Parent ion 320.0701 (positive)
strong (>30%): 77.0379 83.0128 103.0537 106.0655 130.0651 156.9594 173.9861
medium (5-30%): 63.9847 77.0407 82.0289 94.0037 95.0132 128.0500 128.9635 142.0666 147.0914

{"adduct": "[M+H]+", "formula": "C14H13N3O4S", "diagnostic_ions": "77.0379 = phenyl", "smiles": "NS(=O)(=O)c1cc(-c2nc(CCc3ccccc3)no2)co1", "instrument": "Bruker timsTOF Pro 2", "collision_energy": "60 eV", "ccs": "177.4"}
